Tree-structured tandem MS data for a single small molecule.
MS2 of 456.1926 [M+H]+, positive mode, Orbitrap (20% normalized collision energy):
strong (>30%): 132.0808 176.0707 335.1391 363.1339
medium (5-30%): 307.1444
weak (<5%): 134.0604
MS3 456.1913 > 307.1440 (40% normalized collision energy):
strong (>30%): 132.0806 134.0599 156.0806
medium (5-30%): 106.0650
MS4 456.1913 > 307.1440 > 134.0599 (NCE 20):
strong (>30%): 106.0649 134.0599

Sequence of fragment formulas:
C27H26N3O4+ -(C8H7NO2)-> C19H19N2O2+ -(C11H11NO)-> C8H8NO+
Composition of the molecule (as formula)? C27H25N3O4
Any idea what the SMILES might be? CC(=O)N1CC(C(=O)N2c3ccccc3CCC2C(=O)Nc2ccccc2)Oc2ccccc21
